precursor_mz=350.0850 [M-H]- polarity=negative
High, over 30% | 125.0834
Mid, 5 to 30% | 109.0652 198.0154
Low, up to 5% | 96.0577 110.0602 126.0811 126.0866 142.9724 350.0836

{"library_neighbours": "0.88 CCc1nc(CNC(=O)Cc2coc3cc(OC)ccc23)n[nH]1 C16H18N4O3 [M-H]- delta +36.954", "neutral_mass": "351.0921", "candidate_formulas": "C15H18ClN5OS (+0.6 ppm), C10H23FNO7PS (+1.7 ppm), C11H16F2N5O4P (+4.2 ppm), C10H20F2NO8P (+8.0 ppm); 99 CHNOPSFCl formulas within 10 ppm", "formula": "C15H18ClN5OS", "fragments": "198.0154 C9H9ClNS-, 125.0834 C5H9N4-, 96.0577 C4H6N3-", "smiles": "CCc1nc(CNC(=O)NC2CCSc3ccc(Cl)cc32)n[nH]1", "instrument": "Bruker timsTOF Pro 2", "collision_energy": "stepped 20/40/60 eV", "ccs": "182.4"}
